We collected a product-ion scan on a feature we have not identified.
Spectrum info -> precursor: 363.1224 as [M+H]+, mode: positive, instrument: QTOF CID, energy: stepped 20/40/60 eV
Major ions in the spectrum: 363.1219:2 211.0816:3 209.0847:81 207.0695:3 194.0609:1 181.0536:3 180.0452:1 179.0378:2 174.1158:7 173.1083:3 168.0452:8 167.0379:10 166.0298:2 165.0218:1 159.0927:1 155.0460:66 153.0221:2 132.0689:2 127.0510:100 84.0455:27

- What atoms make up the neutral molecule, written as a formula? C17H19ClN4O3
- Any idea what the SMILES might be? O=C1CCN(CC(=O)N2CCN(C3CC3)c3cc(Cl)ccc32)C(=O)N1
